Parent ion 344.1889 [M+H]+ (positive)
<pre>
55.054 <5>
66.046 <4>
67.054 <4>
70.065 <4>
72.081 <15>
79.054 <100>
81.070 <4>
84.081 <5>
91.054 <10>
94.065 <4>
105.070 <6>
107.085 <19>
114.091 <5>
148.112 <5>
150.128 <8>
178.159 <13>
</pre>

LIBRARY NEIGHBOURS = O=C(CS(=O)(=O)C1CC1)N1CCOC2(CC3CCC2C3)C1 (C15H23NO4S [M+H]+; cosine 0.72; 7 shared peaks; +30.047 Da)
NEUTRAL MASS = 343.1817
FORMULA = C17H29NO4S
PRECURSOR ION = C17H30NO4S+
SMILES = CC(C)S(=O)(=O)CC(=O)N1CC(C)(C)OC2(CC3CCC2C3)C1
INSTRUMENT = Orbitrap ID-X
COLLISION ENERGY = 60% (normalized)
